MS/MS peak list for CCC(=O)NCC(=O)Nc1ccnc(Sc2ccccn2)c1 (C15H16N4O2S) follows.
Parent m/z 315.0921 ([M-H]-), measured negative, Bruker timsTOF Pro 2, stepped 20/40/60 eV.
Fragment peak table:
mz[202.0442] = 1.00
mz[124.0101] = 0.62
mz[315.0928] = 0.53
mz[259.0662] = 0.43
mz[150.9979] = 0.23
mz[259.0582] = 0.14
mz[110.0078] = 0.04
mz[260.0739] = 0.03
mz[93.0462] = 0.03
mz[170.0752] = 0.03
mz[141.0455] = 0.03
mz[203.0532] = 0.02
